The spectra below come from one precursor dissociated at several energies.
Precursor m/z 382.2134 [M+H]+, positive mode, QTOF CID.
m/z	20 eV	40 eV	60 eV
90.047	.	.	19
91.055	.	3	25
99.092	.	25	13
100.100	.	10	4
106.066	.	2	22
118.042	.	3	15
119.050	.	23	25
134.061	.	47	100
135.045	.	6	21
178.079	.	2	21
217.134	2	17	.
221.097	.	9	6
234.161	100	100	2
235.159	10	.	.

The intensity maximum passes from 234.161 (C13H20N3O+) at low energy to 134.061 (C8H8NO+) at high energy.
Question: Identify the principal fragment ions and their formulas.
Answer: 234.161 C13H20N3O+, 217.134 C13H17N2O+, 135.045 C8H7O2+, 134.061 C8H8NO+, 119.050 C8H7O+, 106.066 C7H8N+, 99.092 C5H11N2+, 91.055 C7H7+
Question: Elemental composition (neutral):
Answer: C22H27N3O3
Question: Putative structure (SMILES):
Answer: CN1CCN(Cc2cccc(C(=O)NC(C)(C(=O)O)c3ccccc3)c2)CC1
